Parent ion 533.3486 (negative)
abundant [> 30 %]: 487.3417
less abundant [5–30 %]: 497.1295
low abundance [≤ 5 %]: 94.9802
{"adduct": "[M+HCOO]-", "formula": "C30H48O5", "precursor_ion": "C31H49O7-", "instrument": "Orbitrap ID-X", "collision_energy": "NCE 20"}
